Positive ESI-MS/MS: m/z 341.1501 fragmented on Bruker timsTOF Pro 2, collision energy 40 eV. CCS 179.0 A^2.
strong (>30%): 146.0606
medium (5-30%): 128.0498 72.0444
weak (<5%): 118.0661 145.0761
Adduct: [M+H]+
Neutral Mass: 340.1423
Candidate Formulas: C19H26ClFS (+0.1 ppm), C14H23F3N2O2S (-1.2 ppm), C19H20N2O4 (+1.5 ppm), C7H20F4N8OS (+3.3 ppm); 63 CHNOPSFCl formulas within 10 ppm
Formula: C19H20N2O4
Smiles: COc1ccc(OCCNC(=O)C2CC(=O)Nc3ccccc32)cc1
Name: N-[2-(4-methoxyphenoxy)ethyl]-2-oxo-1,2,3,4-tetrahydroquinoline-4-carboxamide
